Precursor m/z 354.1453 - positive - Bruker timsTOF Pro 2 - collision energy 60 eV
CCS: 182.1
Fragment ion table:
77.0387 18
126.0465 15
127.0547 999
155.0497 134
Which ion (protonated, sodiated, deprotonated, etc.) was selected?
[M+H]+
Neutral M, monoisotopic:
353.1376
Which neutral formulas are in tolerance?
C19H19N3O4 (+1.3 ppm), C17H21F2N3OS (+1.9 ppm), C12H16F5N7 (-2.0 ppm), C15H23F3NO3P (+3.6 ppm), C10H22F3N3O7 (-8.4 ppm); 67 CHNOPSFCl formulas within 10 ppm
Formula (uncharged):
C19H19N3O4
Deduce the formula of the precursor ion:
C19H20N3O4+
Predicted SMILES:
COCc1nc(C2COCCN2C(=O)c2cccc3ccccc23)no1
